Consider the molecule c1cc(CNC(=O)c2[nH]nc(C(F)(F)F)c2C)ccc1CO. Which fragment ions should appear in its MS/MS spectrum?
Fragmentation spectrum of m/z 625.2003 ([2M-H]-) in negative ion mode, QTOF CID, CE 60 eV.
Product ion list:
Large, >30%:
149.0330 [C5H4F3N2-]
Medium, 5-30%:
129.0267 [C5H3F2N2-] / 79.0314
Small, <5%:
76.0013
